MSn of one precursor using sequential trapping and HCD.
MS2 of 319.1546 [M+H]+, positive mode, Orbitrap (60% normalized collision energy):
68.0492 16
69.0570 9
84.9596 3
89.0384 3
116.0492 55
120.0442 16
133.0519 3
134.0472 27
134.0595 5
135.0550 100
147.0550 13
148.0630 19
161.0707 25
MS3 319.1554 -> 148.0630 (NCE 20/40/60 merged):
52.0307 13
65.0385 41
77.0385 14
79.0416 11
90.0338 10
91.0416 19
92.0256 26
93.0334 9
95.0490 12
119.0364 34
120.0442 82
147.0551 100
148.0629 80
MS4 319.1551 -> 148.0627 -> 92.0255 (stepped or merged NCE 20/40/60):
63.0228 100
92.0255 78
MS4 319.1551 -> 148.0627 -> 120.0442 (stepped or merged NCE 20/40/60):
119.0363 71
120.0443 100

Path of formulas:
C19H19N4O+ -(C11H11N2)-> C8H8N2O+ -(C2H4N2)-> C6H4O+
C19H19N4O+ -(C11H11N2)-> C8H8N2O+ -(CH2N)-> C7H6NO+
State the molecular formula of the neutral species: C19H18N4O. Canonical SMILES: N#Cc1cccc(CN2CCN(c3nc4ccccc4o3)CC2)c1. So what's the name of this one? 3-{[4-(1,3-benzoxazol-2-yl)piperazin-1-yl]methyl}benzonitrile.
